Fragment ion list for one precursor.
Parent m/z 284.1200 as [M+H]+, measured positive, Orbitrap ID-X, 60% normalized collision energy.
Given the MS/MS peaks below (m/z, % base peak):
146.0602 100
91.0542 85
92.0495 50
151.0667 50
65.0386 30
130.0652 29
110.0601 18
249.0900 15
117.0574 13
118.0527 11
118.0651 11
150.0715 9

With [M+H]+ as the ion type, we get M = 284.1200 - 1.0073 = 283.1127.
10 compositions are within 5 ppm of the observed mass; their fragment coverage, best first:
C16H14FN3O +2.2 ppm, 100%
C13H15F2N3O2 -1.8 ppm, 96%
C14H19FNO2P -3.6 ppm, 82%
C15H19ClFNO -4.2 ppm, 82%
Taking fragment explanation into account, C16H14FN3O ranks highest (+2.2 ppm; RDBE 11).
Subformula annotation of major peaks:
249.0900 C15H11N3O+, loss of CH4F
151.0667 C8H8FN2+, loss of C8H7NO
91.0542 C7H7+, loss of C9H8FN3O
Fragment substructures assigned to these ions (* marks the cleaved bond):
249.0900 *c1nc2ccc(N)cc2c(=O)n1-c1ccccc1C
91.0542 *c1ccccc1C
How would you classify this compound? Benzodiazines
Identified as afloqualone (C16H14FN3O); SMILES: Cc1ccccc1-n1c(CF)nc2ccc(N)cc2c1=O
